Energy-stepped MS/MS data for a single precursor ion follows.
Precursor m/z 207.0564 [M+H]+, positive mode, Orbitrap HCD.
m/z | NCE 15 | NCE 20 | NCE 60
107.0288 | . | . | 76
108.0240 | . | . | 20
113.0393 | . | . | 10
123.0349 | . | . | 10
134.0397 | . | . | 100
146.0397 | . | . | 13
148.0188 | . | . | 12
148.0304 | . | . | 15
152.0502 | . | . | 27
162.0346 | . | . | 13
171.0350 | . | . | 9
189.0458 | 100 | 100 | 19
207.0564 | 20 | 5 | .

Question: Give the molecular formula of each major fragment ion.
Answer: 189.0458 C10H6FN2O+, 146.0397 C9H5FN+, 107.0288 C7H4F+
Question: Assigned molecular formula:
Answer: C10H7FN2O2
Question: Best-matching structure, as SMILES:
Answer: O=C(O)c1cc(F)ccc1-n1cccn1
Question: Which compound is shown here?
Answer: 5-FLUORO-2-(1H-PYRAZOL-1-YL)BENZOIC ACID
